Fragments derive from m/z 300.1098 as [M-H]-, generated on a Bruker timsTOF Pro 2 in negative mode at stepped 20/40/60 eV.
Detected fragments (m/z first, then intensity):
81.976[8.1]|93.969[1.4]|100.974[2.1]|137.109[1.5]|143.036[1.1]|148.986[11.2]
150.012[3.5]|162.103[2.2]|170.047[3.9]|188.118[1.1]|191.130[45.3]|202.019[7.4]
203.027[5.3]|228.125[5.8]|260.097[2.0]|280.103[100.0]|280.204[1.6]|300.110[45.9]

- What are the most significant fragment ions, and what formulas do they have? 280.103 C12H15FN5S-; 203.027 C8H5N5S-; 202.019 C8H4N5S-
- Which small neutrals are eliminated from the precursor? FH (hydrogen fluoride) to 280.103
- Write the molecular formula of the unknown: C12H17F2N5S
- RDB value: 6
- Assigned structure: Cn1cc(CNc2nnc(C(F)F)s2)c(C(C)(C)C)n1
